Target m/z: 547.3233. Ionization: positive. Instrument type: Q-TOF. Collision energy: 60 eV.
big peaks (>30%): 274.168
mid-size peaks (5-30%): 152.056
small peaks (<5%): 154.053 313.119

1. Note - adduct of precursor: [2M+H]+
2. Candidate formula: C14H19N5O
3. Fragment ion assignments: 274.168 C14H20N5O+, 152.056 C5H6N5O+
4. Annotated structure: O=c1nc(NCC2CC3CCC2CC3)[nH]c2[nH]ncc12
5. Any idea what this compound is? 6-[({bicyclo[2.2.2]octan-2-yl}methyl)amino]-1H,4H,7H-pyrazolo[3,4-d]pyrimidin-4-one
